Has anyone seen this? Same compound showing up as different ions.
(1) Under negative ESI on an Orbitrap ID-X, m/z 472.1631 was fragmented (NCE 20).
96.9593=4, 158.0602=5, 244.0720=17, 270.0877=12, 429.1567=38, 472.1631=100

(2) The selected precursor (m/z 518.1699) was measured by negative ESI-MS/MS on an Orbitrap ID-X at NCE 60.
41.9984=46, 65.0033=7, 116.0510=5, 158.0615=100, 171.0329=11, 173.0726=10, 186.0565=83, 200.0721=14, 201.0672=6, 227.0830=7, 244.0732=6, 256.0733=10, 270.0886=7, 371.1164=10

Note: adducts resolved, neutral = 473.1704 from 472.1631 as [M-H]-, 473.1717 from 518.1699 as [M+HCOO]-.
- Formula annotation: C25H23N5O5
- Which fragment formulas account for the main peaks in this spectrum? from the [M-H]- precursor, 429.1567 C24H21N4O4-, 270.0877 C14H12N3O3-, 244.0720 C12H10N3O3-
- Translate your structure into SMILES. Cc1cc(-c2cc(C(=O)NCc3cccc(C4(C)NC(=O)NC4=O)c3)c3c(C)noc3n2)c(C)o1
